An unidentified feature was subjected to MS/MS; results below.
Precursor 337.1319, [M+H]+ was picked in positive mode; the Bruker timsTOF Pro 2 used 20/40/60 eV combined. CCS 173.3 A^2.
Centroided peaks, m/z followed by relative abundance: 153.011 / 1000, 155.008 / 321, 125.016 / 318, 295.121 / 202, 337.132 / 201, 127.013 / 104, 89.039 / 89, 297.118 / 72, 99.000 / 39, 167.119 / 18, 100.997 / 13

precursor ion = C17H22ClN2O3+
fragments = 295.121 C15H20ClN2O2+, 153.011 C8H6ClO+, 125.016 C7H6Cl+, 89.039 C7H5+
neutral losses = C2H2O (ketene) to 295.121
formula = C17H21ClN2O3
groups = amide, benzene ring, piperidine, morpholine, aryl chloride
smiles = CC(=O)N1CCOC2CCN(C(=O)c3ccc(C)cc3Cl)CC21
name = 1-[6-(2-chloro-4-methylbenzoyl)-octahydro-2H-pyrido[4,3-b][1,4]oxazin-4-yl]ethan-1-one
